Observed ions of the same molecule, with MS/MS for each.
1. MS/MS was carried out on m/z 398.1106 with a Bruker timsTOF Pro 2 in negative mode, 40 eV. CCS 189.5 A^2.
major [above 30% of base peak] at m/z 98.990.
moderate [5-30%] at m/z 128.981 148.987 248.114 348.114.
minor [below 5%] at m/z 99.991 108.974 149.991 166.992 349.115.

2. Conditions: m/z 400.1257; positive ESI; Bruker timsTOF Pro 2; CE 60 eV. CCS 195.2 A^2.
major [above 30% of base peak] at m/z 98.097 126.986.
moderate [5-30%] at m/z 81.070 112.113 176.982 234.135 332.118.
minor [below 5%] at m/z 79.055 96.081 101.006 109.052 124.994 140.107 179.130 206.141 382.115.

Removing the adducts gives 399.1179 from 398.1106 as [M-H]-; 399.1184 from 400.1257 as [M+H]+.
1. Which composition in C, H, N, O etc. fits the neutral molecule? C16H19F2N5O3S
2. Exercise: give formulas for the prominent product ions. from the [M-H]- precursor, 348.114 C15H18N5O3S-; 248.114 C11H14N5O2-; 148.987 C5H3F2OS-; 128.981 C5H2FOS-; 108.974 C5HOS-
3. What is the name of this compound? N-{1-[2-(azepan-1-yl)-2-oxoethyl]-1H-1,2,4-triazol-3-yl}-3-(difluoromethoxy)thiophene-2-carboxamide
4. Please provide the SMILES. O=C(Nc1ncn(CC(=O)N2CCCCCC2)n1)c1sccc1OC(F)F
